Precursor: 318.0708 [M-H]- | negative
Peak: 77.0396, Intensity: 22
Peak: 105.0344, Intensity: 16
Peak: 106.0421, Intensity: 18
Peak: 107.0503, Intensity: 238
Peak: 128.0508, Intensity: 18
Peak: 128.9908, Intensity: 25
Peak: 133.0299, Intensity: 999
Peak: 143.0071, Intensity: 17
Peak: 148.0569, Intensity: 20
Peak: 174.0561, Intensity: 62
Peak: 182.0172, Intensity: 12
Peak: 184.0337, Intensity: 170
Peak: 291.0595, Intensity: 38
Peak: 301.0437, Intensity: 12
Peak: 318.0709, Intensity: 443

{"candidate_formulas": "C17H15ClFNO2 (+1.7 ppm), C7H16ClF2N7OS (-4.0 ppm), C9H14ClN7O4 (-4.7 ppm); 64 CHNOPSFCl formulas within 10 ppm", "formula": "C17H15ClFNO2", "fragments": "291.0595 C16H13ClFO2-; 184.0337 C9H8ClFN-; 174.0561 C10H8NO2-; 133.0299 C8H5O2-; 107.0503 C7H7O-", "groups": "amide; phenol; benzene ring; aryl fluoride; aryl chloride", "name": "N-[(1R,2S)-2-(4-chloro-3-fluorophenyl)cyclopropyl]-2-(2-hydroxyphenyl)acetamide", "smiles": "O=C(Cc1ccccc1O)NC1CC1c1ccc(Cl)c(F)c1", "instrument": "Bruker timsTOF Pro 2", "collision_energy": "20/40/60 eV combined", "ccs": "175.3"}
